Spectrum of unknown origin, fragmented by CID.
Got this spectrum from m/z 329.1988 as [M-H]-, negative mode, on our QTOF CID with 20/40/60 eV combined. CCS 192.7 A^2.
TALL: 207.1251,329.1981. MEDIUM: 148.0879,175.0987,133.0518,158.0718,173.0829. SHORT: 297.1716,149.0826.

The [M-H]- assignment implies a neutral mass of 329.1988 + 1.0073 = 330.2061 Da.
Taking C18H26N4O2 from the 20 candidates at 10 ppm (+1.5 ppm error, RDBE 8).
Fragment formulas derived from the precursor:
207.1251 C10H15N4O-, loss of C8H10O
175.0987 C9H11N4-, loss of C9H14O2
173.0829 C9H9N4-, loss of C9H16O2
158.0718 C9H8N3-, loss of C9H17NO2
148.0879 C8H10N3-, loss of C10H15NO2
133.0518 C6H5N4-, loss of C12H20O2
Fragmentation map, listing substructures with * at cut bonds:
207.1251 *N1CC(OC)CC1c1nc(C2CC2)n[nH]1
175.0987 *C1CC(c2nc(C3CC3)n[nH]2)N(*)C1
173.0829 *C1CC(c2nc(C3CC3)n[nH]2)N(*)C1
Our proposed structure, COC1CC(c2nc(C3CC3)n[nH]2)N(C(=O)C=C2CCCCC2)C1, matches the formula C18H26N4O2.
